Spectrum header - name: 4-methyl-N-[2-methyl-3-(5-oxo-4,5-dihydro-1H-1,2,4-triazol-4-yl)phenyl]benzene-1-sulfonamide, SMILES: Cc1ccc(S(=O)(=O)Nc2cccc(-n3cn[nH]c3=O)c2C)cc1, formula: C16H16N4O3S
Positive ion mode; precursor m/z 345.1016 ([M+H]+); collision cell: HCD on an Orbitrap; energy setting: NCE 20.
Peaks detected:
106.065 7
109.064 7
119.060 4
146.071 4
155.016 34
159.055 6
173.082 6
189.077 39
190.085 96
205.072 3
253.039 9
277.110 3
309.080 14
345.101 100
